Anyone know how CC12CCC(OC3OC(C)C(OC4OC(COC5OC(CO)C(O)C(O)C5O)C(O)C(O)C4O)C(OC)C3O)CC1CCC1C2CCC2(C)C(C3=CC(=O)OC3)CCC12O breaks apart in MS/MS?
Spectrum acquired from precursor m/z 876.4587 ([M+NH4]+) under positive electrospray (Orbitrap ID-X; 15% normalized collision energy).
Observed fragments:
Abundant (30-100%): 129.0544 [C6H9O3+]	323.1341 [C13H23O9+]	375.2538 [C23H35O4+] | Less abundant (5-30%): 77.0595 [C3H9O2+]	85.0281 [C4H5O2+]	99.0438 [C5H7O2+]	111.0440 [C6H7O2+]	117.0545 [C5H9O3+]	143.0704 [C7H11O3+]	145.0495 [C6H9O4+]	161.0808 [C7H13O4+]	255.0864 [C12H15O6+]	273.0973 [C12H17O7+]	325.1134 [C12H21O10+]	339.2324 [C23H31O2+]	357.2429 [C23H33O3+]
